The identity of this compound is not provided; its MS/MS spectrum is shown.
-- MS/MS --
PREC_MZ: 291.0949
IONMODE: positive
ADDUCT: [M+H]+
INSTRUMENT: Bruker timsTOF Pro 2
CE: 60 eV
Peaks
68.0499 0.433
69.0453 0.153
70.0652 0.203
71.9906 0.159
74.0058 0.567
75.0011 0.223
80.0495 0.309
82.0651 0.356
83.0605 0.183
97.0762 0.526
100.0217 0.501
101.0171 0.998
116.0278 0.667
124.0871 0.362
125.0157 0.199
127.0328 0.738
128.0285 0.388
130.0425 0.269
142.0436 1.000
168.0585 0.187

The [M+H]+ assignment implies a neutral mass of 291.0949 - 1.0073 = 290.0876 Da.
We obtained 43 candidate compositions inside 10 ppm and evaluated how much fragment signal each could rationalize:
C8H12F2N8S +0.9 ppm, 100%
C10H18N4O2S2 +1.7 ppm, 100%
C15H15FN2OS -4.4 ppm, 100%
Equally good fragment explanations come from C10H18N4O2S2 and C8H12F2N8S. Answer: C10H18N4O2S2, with +1.7 ppm error and RDBE 4.
MS2 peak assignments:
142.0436 C5H8N3S+, loss of C5H11NO2S
127.0328 C5H7N2S+, loss of C5H12N2O2S
116.0278 C3H6N3S+, loss of C7H13NO2S
101.0171 C3H5N2S+, loss of C7H14N2O2S
100.0217 C4H6NS+, loss of C6H13N3O2S
97.0762 C5H9N2+, loss of C5H10N2O2S2
74.0058 C2H4NS+, loss of C8H15N3O2S
Annotated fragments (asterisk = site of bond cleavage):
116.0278 *N(*)c1nc(C)ns1
101.0171 *c1nc(C)ns1
97.0762 *CN1CCN(*)CC1
It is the C10H18N4O2S2 compound drawn as C(CS(C)(=O)=O)N1CCN(c2nc(C)ns2)CC1.
